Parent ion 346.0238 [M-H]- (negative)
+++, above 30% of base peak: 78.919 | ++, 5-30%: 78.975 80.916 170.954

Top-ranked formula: C12H18BrN3O2S
Determine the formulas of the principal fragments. 78.975 HNO2S-, 78.919 Br-
Which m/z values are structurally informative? 78.919 = bromide
Deduced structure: CS(=O)(=O)N1CCC(CNc2cncc(Br)c2)CC1
Instrument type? Bruker timsTOF Pro 2
CE: 60 eV
Collision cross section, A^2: 172.1
